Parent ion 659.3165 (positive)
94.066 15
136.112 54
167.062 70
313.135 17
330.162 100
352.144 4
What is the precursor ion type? [2M+H]+
Proposed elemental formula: C18H20FN3O2
Give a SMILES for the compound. c1ccccc1N(C(=O)CNc1ccc(F)c(C(N)=O)c1)C(C)C
Which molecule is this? 2-fluoro-5-({[phenyl(propan-2-yl)carbamoyl]methyl}amino)benzamide
MS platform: Bruker timsTOF Pro 2
Energy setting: 20/40/60 eV combined
Collision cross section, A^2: 252.5
